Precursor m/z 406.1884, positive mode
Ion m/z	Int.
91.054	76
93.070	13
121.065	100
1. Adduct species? [M+H]+
2. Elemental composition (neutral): C22H23N5O3
3. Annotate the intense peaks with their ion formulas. 121.065 C8H9O+; 93.070 C7H9+; 91.054 C7H7+
4. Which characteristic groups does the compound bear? methoxy, benzene ring, pyridine, imidazole, pyrimidine
5. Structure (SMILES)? CCCCn1c(=O)[nH]c(=O)c2c1nc(-c1ccccn1)n2Cc1ccccc1OC
6. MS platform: Bruker timsTOF Pro 2
7. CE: 40 eV
8. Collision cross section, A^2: 197.1
